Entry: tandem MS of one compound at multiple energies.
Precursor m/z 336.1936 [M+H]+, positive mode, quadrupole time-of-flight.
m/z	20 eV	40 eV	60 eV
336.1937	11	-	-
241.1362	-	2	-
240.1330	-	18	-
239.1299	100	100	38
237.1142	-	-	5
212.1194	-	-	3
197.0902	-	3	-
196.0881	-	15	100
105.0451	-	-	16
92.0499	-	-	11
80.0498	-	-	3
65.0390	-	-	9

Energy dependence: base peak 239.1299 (C14H15N4+) at low CE -> 196.0881 (C12H10N3+) at high CE.
Formula: C18H21N7
Smiles: CCc1nncn1CCNc1nc(-c2cccnc2)nc2c1CCC2
